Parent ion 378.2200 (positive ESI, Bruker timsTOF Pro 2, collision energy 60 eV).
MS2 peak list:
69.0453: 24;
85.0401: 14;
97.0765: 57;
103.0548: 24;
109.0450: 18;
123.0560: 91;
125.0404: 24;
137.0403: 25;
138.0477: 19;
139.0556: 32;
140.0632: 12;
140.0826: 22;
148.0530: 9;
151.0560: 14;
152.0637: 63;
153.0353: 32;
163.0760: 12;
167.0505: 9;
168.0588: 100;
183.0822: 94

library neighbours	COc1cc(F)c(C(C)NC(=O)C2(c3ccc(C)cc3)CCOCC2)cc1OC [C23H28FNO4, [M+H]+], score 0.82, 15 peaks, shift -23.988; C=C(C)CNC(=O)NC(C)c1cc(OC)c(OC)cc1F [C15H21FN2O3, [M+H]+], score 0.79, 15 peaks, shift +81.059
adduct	[M+H]+
candidate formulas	C18H33FNO4P (-1.1 ppm), C12H30ClF2N7O2 (+2.6 ppm), C20H28FN3O3 (+3.3 ppm), C15H28F5N3O2 (+6.8 ppm), C19H36ClNO2S (-7.4 ppm); 43 CHNOPSFCl formulas within 10 ppm
formula	C20H28FN3O3
groups	amide; methoxy; benzene ring; pyrazole; aryl fluoride
smiles	CCc1c(C(=O)NC(C)c2cc(OC)c(OC)cc2F)cnn1CC(C)C
